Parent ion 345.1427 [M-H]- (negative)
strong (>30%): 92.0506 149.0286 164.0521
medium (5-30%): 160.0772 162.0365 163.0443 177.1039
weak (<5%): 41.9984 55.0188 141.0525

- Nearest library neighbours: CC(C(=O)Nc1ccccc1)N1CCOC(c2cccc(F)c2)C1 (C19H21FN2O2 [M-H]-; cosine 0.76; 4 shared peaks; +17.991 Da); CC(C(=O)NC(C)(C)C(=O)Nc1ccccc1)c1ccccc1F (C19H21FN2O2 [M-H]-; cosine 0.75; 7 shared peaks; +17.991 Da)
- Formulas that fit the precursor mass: C12H20F2N8S (0.0 ppm), C11H27N2O8P (-1.5 ppm), C19H20F2N2O2 (+2.0 ppm), C13H22N4O7 (+3.3 ppm); 32 CHNOPSFCl formulas within 5 ppm
- Formula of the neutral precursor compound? C19H20F2N2O2
- Any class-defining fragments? 41.9984 = cyanate
- Name: 2-(2,6-difluorophenyl)-N-[1-methyl-1-(phenylcarbamoyl)ethyl]propanamide
- Output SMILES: CC(C)(NC(=O)C(C)c1c(F)cccc1F)C(=O)Nc1ccccc1
- Instrument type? Orbitrap ID-X
- CE: NCE 60
